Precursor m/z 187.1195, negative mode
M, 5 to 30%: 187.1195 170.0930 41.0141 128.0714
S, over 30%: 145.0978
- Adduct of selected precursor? [M-H]-
- Monoisotopic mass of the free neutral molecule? 188.1273
- Identify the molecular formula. C7H16N4O2
- Compound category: Carboxylic acids and derivatives / Amino acids, peptides, and analogues
- So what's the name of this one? L-Homoarginine
- Which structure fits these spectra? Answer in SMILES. NC(N)=NCCCCC(N)C(=O)O
- In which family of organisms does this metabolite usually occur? Fabaceae
- MS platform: Orbitrap ID-X
- Which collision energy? stepped or merged NCE 20/30/60
